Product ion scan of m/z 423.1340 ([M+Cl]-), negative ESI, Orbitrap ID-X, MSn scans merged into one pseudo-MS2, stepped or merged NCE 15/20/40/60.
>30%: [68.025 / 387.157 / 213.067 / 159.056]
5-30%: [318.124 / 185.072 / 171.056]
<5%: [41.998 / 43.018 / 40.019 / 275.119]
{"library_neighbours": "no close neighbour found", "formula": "C21H20N6O2", "fragments": "387.157 C21H19N6O2-, 318.124 C19H16N3O2-, 213.067 C12H9N2O2-, 185.072 C11H9N2O-, 171.056 C10H7N2O-, 159.056 C9H7N2O-, 68.025 C2H2N3-", "diagnostic_ions": "41.998 = cyanate", "rdbe": "15", "smiles": "O=C(CCCc1nc(=O)c2ccccc2[nH]1)Nc1ccc(Cn2cncn2)cc1"}
